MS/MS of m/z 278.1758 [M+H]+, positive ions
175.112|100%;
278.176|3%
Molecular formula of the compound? C16H23NO3. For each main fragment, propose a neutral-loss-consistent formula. 175.112 C12H15O+. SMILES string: COc1ccc2c(c1)CCCC2CNC(=O)C(C)OC. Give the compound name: 2-methoxy-N-[(6-methoxy-1,2,3,4-tetrahydronaphthalen-1-yl)methyl]propanamide. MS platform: Bruker timsTOF Pro 2. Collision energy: 20 eV. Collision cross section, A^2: 162.9.
